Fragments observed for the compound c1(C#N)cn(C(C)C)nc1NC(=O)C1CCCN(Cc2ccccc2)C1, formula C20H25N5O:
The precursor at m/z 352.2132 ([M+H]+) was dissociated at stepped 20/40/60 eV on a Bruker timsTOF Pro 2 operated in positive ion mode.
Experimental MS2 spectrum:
* x:91.0548; y:0.82; label:C7H7+
* x:110.0607; y:0.07; label:C6H8NO+
* x:134.0972; y:0.02; label:C9H12N+
* x:174.1285; y:0.09; label:C12H16N+
* x:202.1234; y:0.16; label:C13H16NO+
* x:352.2143; y:1.00; label:C20H26N5O+
